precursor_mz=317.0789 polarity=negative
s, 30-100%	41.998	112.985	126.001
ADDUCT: [M-H]-
NEUTRAL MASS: 318.0861
CANDIDATE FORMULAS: C9H20Cl2N4O4 (+0.1 ppm), C16H18N2OS2 (+0.4 ppm), C8H20ClN4O5P (+0.6 ppm), C11H11ClN10 (+1.6 ppm); 34 CHNOPSFCl formulas within 5 ppm
FORMULA: C16H18N2OS2
FRAGMENTS: 41.998 CNO-
INSTRUMENT: Orbitrap ID-X
COLLISION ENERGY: NCE 20%
